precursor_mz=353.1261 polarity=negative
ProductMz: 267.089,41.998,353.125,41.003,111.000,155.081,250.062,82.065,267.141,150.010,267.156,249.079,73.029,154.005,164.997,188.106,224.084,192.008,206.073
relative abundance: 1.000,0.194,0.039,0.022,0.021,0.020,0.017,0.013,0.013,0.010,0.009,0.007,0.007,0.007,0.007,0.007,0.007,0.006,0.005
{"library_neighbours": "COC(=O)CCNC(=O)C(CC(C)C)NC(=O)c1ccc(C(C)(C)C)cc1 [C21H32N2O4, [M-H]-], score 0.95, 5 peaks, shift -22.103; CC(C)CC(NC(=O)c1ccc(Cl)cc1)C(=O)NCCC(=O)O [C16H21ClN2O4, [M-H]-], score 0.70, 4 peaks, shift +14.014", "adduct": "[M-H]-", "neutral_mass": "354.1346", "candidate_formulas": "C17H26Cl2F2O (+1.4 ppm), C8H22ClF3N8S (+1.4 ppm), C17H23ClN2O4 (-3.6 ppm), C14H26O8S (-4.1 ppm); 36 CHNOPSFCl formulas within 5 ppm", "formula": "C17H23ClN2O4", "fragments": "267.089 C13H16ClN2O2-; 41.998 CNO-", "diagnostic_ions": "41.998 = cyanate", "groups": "ester; amide; methoxy; benzene ring; aryl chloride", "smiles": "C(=O)(NCCC(=O)OC)C(CC(C)C)NC(=O)c1ccc(Cl)cc1", "instrument": "Orbitrap ID-X", "collision_energy": "NCE 15/20/60 merged"}
